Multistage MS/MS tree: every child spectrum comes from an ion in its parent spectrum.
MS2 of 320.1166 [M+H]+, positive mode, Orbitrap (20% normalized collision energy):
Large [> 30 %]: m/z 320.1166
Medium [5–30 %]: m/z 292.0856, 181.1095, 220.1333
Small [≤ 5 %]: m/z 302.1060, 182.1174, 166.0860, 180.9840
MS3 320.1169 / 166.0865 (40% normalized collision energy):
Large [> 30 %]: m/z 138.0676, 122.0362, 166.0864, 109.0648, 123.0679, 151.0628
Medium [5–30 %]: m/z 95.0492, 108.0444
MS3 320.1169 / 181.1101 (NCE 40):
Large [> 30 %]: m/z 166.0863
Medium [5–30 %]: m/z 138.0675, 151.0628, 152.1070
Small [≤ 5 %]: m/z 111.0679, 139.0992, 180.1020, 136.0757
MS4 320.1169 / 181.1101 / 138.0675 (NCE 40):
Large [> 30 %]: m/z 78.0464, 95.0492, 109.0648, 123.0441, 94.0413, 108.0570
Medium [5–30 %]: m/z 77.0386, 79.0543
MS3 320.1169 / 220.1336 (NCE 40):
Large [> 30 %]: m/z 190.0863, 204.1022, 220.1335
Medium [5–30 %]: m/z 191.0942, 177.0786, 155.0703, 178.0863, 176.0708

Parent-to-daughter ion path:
C13H22NO6S+, minus C4H10O4S gives C9H12NO2+
C13H22NO6S+, minus C3H7O4S gives C10H15NO2+, minus C2H5N gives C8H10O2+
C13H22NO6S+, minus H4O4S gives C13H18NO2+
{"formula": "C13H21NO6S", "smiles": "CCN(CC(O)CS(=O)(=O)O)c1cc(OC)cc(OC)c1", "name": "DAOS"}
